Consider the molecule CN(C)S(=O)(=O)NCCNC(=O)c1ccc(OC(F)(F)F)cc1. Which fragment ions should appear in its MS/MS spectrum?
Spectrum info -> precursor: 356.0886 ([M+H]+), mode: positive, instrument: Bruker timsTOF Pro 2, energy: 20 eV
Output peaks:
mz: 189.0168, int: 1.00; mz: 231.0749, int: 0.64 C10H10F3N2O+; mz: 232.0604, int: 0.63; mz: 311.0316, int: 0.36 C10H10F3N2O4S+; mz: 356.0897, int: 0.25 C12H17F3N3O4S+
